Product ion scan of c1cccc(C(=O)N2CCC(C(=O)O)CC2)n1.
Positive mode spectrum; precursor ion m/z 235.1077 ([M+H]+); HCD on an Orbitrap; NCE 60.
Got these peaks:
124.039:7[C6H6NO2+] 96.044:100[C5H6NO+] 78.034:11[C5H4N+] 51.023:2[C4H3+]
